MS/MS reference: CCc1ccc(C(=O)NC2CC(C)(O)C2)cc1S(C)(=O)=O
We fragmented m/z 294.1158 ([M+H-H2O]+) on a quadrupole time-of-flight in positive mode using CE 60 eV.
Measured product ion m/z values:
'65.039','6'  '77.039','53'  '78.047','57'  '79.054','19'
'89.038','5'  '91.054','57'  '103.054','100'  '104.062','87'
'105.036','5'  '105.070','5'  '107.048','9'  '121.010','15'
'121.028','11'  '122.019','38'  '123.026','30'  '151.021','22'
